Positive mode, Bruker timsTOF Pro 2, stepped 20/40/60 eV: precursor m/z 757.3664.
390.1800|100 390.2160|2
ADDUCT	[2M+Na]+
FORMULA	C21H25N3O3
FRAGMENTS	390.1800 C21H25N3NaO3+
